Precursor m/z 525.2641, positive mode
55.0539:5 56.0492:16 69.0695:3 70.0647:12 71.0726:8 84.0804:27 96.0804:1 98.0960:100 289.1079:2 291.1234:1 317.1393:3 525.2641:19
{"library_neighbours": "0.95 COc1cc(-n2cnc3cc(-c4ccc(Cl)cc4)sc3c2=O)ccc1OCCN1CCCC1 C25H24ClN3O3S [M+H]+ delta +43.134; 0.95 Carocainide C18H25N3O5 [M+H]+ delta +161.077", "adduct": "[M+H]+", "neutral_mass": "524.2570", "formula": "C27H36N6O3S", "precursor_ion": "C27H37N6O3S+", "fragments": "98.0960 C6H12N+, 84.0804 C5H10N+, 71.0726 C4H9N+, 70.0647 C4H8N+, 56.0492 C3H6N+", "class": "Benzenoids > Benzene and substituted derivatives > Benzenesulfonamides", "smiles": "Cc1cnc(Nc2ccc(OCCN3CCCC3)cc2)nc1Nc1cccc(S(=O)(=O)NC(C)(C)C)c1", "name": "Fedratinib", "instrument": "Orbitrap ID-X", "collision_energy": "NCE 15/20/45/60 merged"}
